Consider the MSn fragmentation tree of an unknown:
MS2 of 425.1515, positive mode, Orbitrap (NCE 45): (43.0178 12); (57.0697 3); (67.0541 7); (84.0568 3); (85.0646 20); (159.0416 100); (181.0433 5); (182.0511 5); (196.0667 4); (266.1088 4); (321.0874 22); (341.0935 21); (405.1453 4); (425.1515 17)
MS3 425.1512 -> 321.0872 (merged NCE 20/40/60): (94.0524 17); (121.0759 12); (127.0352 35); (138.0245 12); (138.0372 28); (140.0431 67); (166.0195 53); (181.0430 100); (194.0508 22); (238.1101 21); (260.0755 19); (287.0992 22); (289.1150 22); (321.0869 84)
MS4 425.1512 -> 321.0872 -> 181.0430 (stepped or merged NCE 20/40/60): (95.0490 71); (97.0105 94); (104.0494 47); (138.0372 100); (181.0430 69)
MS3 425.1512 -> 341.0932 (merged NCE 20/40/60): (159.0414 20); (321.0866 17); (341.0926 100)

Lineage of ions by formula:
C21H24F3N2O2S+ -(C5H9FO)-> C16H15F2N2OS+ -(C8H6F2)-> C8H9N2OS+
C21H24F3N2O2S+ -(C5H8O)-> C16H16F3N2OS+
adduct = [M+H]+
formula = C21H23F3N2O2S
smiles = O=c1nc(SCc2ccc(C(F)(F)F)cc2)c2c(n1CC1CCCO1)CCCC2
